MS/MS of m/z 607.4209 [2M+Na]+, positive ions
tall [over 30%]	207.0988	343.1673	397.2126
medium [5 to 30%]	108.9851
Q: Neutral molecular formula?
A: C17H28N2O2
Q: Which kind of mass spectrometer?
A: Bruker timsTOF Pro 2
Q: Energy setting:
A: 20 eV
Q: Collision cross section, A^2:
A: 244.9
